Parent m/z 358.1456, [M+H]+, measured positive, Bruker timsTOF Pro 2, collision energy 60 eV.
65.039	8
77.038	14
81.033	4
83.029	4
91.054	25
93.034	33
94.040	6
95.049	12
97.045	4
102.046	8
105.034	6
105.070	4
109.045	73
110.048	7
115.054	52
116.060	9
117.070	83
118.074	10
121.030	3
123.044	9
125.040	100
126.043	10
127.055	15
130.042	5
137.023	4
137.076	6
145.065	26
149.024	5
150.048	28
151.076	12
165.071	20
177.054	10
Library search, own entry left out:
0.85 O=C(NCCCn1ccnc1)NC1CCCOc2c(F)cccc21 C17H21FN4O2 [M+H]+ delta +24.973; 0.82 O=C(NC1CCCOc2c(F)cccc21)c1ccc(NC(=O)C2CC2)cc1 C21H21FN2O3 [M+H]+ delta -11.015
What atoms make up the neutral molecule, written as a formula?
C20H20FNO4
Do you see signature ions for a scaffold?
109.045 = fluorobenzyl, 91.054 = benzyl/tropylium, 77.038 = phenyl
Functional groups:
amide; benzene ring; aryl fluoride
Resolved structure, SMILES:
c1c(C(=O)NC2CCCOc3c(F)cccc32)ccc2c1OCCCO2
Identify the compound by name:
N-(9-fluoro-2,3,4,5-tetrahydro-1-benzoxepin-5-yl)-3,4-dihydro-2H-1,5-benzodioxepine-7-carboxamide
